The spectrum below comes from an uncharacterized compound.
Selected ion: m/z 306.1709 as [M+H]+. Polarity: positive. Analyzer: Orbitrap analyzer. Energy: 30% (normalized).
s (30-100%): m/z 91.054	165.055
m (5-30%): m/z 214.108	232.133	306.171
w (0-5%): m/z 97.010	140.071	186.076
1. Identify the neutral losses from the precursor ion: C3H6O2 (C3H6O2 (methyl acetate or propionic acid)) to 232.133, C7H8 (toluene) to 214.108
2. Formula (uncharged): C17H23NO4
3. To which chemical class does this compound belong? Carboxylic acids and derivatives
4. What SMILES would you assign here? CCOC(=O)C1CCC(C(=O)OCC)N1Cc1ccccc1
